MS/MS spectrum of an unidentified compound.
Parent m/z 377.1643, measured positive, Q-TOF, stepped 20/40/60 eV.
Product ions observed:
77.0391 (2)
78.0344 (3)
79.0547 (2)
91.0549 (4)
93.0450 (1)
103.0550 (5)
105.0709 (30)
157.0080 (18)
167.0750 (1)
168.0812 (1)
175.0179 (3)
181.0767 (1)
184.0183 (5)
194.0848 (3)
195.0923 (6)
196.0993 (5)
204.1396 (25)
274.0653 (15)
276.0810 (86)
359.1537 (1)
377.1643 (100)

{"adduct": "[M+H]+", "formula": "C18H24N4O3S", "smiles": "NS(=O)(=O)c1ccc(NCc2ccccc2CN2CCC(O)CC2)nc1", "name": "6-[({2-[(4-hydroxypiperidin-1-yl)methyl]phenyl}methyl)amino]pyridine-3-sulfonamide"}
